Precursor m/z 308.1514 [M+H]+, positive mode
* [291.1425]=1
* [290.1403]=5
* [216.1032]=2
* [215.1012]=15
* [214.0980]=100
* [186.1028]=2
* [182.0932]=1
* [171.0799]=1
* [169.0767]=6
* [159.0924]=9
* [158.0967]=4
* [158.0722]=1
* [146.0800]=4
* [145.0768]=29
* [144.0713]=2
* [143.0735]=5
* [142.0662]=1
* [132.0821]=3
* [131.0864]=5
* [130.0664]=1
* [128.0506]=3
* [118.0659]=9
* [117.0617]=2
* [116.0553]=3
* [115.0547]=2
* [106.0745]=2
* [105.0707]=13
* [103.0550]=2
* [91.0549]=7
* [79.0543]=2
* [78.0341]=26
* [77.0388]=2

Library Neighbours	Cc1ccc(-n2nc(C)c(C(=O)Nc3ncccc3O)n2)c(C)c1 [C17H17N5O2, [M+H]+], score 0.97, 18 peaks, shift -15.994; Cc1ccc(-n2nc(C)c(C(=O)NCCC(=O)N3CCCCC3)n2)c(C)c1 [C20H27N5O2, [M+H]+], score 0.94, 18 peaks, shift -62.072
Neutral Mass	307.1433
Formula	C17H17N5O
Fragments	214.0980 C12H12N3O+, 105.0707 C8H9+, 78.0341 C5H4N+
Rdbe	12
Smiles	O=C(Nc1ccccn1)c1nn(-c2ccc(C)cc2C)nc1C
Instrument	Bruker timsTOF Pro 2
Collision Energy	40 eV
Ccs	179.2
